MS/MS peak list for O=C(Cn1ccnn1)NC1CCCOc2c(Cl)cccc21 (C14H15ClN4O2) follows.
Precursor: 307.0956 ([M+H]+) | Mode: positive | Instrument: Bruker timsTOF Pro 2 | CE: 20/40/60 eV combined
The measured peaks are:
[99.056 [9]; 117.070 [13]; 125.016 [22]; 127.061 [31]; 131.050 [16]; 145.065 [29]; 146.073 [54]; 181.042 [100]]
CCS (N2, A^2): 173.1
